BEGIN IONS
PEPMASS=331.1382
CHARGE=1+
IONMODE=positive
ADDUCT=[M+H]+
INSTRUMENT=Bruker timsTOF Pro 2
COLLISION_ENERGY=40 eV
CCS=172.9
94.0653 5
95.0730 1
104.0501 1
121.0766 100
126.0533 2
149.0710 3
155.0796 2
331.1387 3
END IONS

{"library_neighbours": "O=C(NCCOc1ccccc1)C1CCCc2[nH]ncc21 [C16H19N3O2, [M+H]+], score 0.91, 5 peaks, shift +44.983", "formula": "C14H17F3N4O2", "precursor_ion": "C14H18F3N4O2+", "fragments": "121.0766 C7H9N2+; 94.0653 C6H8N+", "smiles": "O=C1CN(C(=O)C2CCCc3[nH]ncc32)CCN1CC(F)(F)F"}
